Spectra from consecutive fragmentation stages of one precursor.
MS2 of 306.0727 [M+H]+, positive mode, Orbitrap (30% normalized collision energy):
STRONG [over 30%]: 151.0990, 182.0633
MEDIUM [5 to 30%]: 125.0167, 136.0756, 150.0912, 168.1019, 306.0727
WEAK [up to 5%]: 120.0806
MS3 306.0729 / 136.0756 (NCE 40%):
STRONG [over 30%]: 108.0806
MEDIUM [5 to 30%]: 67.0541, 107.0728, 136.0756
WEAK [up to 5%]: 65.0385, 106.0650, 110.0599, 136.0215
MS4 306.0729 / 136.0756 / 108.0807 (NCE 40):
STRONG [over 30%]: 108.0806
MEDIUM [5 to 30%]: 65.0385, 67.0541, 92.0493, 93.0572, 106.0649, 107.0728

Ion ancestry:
C14H16N3OS2+, minus C6H6N2S2 gives C8H10NO+, minus CO gives C7H10N+
FORMULA	C14H15N3OS2
SMILES	COc1c(C)cnc(CSc2nc3sccc3[nH]2)c1C
